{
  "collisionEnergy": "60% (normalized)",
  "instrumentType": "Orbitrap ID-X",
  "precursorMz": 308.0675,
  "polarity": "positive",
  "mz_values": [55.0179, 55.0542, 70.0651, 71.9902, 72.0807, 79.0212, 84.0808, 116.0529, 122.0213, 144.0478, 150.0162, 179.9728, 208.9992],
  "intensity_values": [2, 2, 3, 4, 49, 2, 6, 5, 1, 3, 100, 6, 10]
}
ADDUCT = [M+H]+
FORMULA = C11H12F3N3O2S
GROUPS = amide, thioether, pyrrolidine, pyrimidine, trifluoromethyl
SMILES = O=C(CSc1nc(=O)cc(C(F)(F)F)[nH]1)N1CCCC1
